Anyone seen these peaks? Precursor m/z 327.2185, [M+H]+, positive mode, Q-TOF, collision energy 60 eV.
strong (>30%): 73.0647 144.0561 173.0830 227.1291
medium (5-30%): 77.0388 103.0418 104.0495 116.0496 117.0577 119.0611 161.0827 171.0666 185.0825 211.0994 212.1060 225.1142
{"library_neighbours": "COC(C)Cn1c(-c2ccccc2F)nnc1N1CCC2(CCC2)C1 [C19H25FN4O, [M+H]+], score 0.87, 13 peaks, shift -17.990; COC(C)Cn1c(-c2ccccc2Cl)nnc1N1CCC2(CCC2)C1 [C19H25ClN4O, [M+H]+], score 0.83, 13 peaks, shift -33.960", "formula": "C19H26N4O", "fragments": "227.1291 C13H15N4+, 173.0830 C9H9N4+, 144.0561 C8H6N3+", "groups": "methoxy, benzene ring, pyrrolidine", "smiles": "COC(C)Cn1c(-c2ccccc2)nnc1N1CCC2(CCC2)C1"}
